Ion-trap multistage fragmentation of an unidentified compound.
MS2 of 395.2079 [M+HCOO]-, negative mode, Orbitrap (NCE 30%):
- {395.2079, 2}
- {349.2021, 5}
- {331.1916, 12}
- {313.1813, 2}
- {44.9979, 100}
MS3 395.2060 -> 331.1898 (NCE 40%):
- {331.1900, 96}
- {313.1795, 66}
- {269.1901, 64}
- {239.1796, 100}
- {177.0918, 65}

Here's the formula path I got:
C21H31O7- -(CH4O3)-> C20H27O4-
Question: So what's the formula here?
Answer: C20H30O5
Question: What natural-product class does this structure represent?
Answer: Terpenoids > Diterpenoids
Question: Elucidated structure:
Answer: C=C1C(=O)C23C(O)CC4C(C)(C)CCC(O)C4(CO)C2CCC1C3O
Question: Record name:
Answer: kamebakaurin
